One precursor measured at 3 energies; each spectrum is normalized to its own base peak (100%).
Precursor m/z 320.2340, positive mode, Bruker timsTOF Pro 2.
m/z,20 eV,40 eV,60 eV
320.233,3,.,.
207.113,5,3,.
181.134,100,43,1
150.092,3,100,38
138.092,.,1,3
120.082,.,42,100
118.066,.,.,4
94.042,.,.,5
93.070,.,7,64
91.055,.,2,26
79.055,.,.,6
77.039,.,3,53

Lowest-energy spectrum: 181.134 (C10H17N2O+) on top. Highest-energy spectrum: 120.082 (C8H10N+) on top.
Adduct: [M+H]+
Fragments: 181.134 C10H17N2O+; 150.092 C9H12NO+; 120.082 C8H10N+; 93.070 C7H9+; 91.055 C7H7+
Formula: C18H29N3O2
Smiles: COc1c(C)cnc(CN(C)C(=O)NC2CCCCCC2)c1C
